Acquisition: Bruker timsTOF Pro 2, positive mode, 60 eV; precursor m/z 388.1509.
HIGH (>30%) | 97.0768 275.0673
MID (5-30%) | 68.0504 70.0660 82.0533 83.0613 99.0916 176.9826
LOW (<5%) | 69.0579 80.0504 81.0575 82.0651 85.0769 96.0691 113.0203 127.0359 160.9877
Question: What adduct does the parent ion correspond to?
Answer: [M+H]+
Question: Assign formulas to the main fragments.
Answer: 275.0673 C11H13F2N2O2S+; 176.9826 C6H3F2O2S+; 99.0916 C5H11N2+; 97.0768 C5H9N2+; 83.0613 C4H7N2+; 82.0533 C4H6N2+; 70.0660 C4H8N+; 68.0504 C4H6N+
Question: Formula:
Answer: C17H23F2N3O3S
Question: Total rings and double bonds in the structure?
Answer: 7
Question: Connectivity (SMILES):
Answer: c1(F)ccc(F)cc1S(=O)(=O)N1CCN(CC(=O)N2CCCCC2)CC1
